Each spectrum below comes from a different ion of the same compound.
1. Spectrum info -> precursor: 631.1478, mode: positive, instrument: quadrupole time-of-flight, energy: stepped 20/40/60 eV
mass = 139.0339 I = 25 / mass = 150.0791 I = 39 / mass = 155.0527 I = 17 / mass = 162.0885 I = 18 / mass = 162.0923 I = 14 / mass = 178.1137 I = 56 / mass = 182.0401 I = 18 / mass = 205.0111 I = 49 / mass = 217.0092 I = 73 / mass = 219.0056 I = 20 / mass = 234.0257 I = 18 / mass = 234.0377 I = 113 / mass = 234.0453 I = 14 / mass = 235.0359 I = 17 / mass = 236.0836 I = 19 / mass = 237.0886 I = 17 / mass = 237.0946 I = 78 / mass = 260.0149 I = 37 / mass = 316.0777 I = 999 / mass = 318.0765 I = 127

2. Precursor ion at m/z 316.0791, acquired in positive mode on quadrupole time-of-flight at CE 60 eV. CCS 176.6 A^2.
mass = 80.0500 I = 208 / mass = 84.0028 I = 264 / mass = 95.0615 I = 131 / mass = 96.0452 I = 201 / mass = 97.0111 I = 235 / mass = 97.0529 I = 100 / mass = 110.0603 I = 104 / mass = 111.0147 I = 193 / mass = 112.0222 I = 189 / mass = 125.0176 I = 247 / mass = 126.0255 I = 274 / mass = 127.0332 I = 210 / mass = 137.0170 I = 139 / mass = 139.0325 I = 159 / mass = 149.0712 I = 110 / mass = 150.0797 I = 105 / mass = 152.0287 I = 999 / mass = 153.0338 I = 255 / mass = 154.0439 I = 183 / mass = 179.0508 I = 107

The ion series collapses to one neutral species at 315.0703 from 631.1478 as [2M+H]+; 315.0718 from 316.0791 as [M+H]+.
1. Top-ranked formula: C12H17N3O3S2
2. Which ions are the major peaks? from the [M+H]+ precursor, 152.0287 C6H6N3S+, 127.0332 C5H7N2S+, 126.0255 C5H6N2S+, 125.0176 C5H5N2S+, 80.0500 C5H6N+
3. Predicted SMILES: S(C)(=O)(=O)Nc1nc2c(s1)CN(C(=O)CC1CC1)CC2
4. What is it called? N-[5-(2-cyclopropylacetyl)-4H,5H,6H,7H-[1,3]thiazolo[5,4-c]pyridin-2-yl]methanesulfonamide
